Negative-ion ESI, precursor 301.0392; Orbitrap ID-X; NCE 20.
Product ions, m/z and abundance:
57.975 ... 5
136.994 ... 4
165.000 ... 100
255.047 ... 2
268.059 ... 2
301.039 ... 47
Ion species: [M-H]-. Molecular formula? C13H10N4O3S. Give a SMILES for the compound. c1(CSc2n[nH]c(-c3ccco3)n2)ccc([N+](=O)[O-])cc1.
